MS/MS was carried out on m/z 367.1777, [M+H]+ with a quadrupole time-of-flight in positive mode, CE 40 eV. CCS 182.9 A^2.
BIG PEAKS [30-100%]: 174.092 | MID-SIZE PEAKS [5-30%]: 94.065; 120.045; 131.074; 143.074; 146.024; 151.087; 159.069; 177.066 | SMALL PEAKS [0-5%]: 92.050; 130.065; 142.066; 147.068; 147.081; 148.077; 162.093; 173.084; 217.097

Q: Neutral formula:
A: C20H22N4O3
Q: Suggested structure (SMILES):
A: CNC(=O)c1ccc(NC(=O)NCCc2c[nH]c3ccc(OC)cc23)cc1
